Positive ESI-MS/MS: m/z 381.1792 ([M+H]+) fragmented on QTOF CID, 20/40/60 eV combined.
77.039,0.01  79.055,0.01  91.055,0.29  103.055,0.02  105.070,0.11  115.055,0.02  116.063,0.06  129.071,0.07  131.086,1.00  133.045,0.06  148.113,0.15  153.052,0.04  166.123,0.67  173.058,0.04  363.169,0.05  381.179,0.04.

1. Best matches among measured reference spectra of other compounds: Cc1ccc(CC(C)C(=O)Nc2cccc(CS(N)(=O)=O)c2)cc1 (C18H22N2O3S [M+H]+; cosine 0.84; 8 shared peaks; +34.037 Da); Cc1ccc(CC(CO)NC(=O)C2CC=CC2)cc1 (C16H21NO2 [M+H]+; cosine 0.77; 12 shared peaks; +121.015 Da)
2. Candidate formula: C20H23F3N2O2
3. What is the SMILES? CC(NC(=O)NCC(O)CCc1ccccc1)c1ccc(C(F)(F)F)cc1
